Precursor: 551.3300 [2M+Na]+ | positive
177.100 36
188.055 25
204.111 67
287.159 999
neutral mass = 264.1699
formula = C12H20N6O
precursor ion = C24H40N12NaO2+
fragments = 287.159 C12H20N6NaO+; 177.100 C8H14N2NaO+
smiles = CCC1CCCN1C(=O)NCc1nnnn1C1CC1
instrument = Bruker timsTOF Pro 2
collision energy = stepped 20/40/60 eV
ccs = 229.8
